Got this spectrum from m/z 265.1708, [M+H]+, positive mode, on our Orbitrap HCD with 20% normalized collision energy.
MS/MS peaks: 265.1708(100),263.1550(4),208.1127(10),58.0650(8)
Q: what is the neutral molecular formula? C18H20N2. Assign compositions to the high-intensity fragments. 208.1127 C15H14N+; 58.0650 C3H8N+. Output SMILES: CN1CCN2c3ccccc3Cc3ccccc3C2C1. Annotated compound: mianserin.
